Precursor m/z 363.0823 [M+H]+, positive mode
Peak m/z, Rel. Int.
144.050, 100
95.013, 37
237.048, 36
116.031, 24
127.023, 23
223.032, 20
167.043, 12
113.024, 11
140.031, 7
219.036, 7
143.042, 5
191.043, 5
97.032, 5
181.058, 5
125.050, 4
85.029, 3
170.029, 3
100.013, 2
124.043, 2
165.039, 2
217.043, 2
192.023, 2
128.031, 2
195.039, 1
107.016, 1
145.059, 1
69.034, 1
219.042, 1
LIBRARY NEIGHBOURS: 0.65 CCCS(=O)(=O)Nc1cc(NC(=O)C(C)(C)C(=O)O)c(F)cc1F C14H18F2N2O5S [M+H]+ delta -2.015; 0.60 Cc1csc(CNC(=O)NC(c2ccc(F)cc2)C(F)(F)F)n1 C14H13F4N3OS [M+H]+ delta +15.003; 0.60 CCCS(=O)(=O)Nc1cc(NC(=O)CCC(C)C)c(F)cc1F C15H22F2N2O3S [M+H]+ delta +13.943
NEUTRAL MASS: 362.0748
CANDIDATE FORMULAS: C14H16F2N2O5S (+0.6 ppm), C12H13F3N6O2S (-6.2 ppm), C14H13F3N2O6 (+6.8 ppm); 143 CHNOPSFCl formulas within 10 ppm
FORMULA: C14H16F2N2O5S
FRAGMENTS: 219.036 C11H5F2N2O+, 191.043 C10H5F2N2+, 181.058 C9H7F2N2+, 143.042 C6H5F2N2+, 140.031 C7H4F2N+, 125.050 C6H6FN2+, 95.013 C5H3O2+, 85.029 C4H5O2+
GROUPS: carboxylic acid, amide, aniline nitrogen, sulfonamide, benzene ring, aryl fluoride
SMILES: CCCS(=O)(=O)Nc1cc(NC(=O)C2(C(=O)O)CC2)c(F)cc1F
NAME: 1-{[2,4-difluoro-5-(propane-1-sulfonamido)phenyl]carbamoyl}cyclopropane-1-carboxylic acid
INSTRUMENT: Bruker timsTOF Pro 2
COLLISION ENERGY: 60 eV
CCS: 178.8
